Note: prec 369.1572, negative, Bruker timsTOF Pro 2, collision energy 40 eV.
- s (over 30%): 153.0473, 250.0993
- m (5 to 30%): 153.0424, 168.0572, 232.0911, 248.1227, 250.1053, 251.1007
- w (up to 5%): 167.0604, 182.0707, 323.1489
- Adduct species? [M+HCOO]-
- Formula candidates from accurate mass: C18H20N4O2 (+1.1 ppm), C17H25ClN2O2 (-4.5 ppm), C11H25N4O5P (+8.5 ppm); 33 CHNOPSFCl formulas within 10 ppm
- From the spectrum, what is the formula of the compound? C18H20N4O2
- Major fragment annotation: 323.1489 C18H19N4O2-; 250.0993 C15H12N3O-; 182.0707 C11H8N3-; 168.0572 C10H6N3-; 153.0473 C10H5N2-
- Inferred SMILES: CNC(=O)CC1(O)CCCN(c2c(C#N)cnc3ccccc23)C1
- Substance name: 2-[1-(3-cyanoquinolin-4-yl)-3-hydroxypiperidin-3-yl]-N-methylacetamide
